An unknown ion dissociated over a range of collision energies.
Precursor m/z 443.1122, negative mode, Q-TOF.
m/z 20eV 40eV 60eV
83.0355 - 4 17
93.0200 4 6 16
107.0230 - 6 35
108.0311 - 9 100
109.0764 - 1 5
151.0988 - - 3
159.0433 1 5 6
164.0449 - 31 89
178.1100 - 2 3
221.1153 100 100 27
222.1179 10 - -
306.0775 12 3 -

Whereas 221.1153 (C9H13N6O-) is the most intense fragment under gentle conditions, 108.0311 (C3H2N5-) prevails under harsh ones.
Adduct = [M-H]-
Formula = C17H19F3N6O3S
Smiles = CC(C)CC(NS(=O)(=O)Cc1cccc(C(F)(F)F)c1)c1nc(-c2nnc[nH]2)no1
